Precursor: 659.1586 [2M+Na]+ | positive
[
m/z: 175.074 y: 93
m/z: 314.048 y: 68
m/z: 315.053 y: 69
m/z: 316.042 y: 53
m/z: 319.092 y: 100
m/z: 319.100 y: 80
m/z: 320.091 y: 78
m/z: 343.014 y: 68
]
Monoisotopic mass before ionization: 318.0850
Suggest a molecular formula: C13H16F2N2O3S
Index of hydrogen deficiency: 6
MS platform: Bruker timsTOF Pro 2
Energy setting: 40 eV
Collision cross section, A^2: 235.6
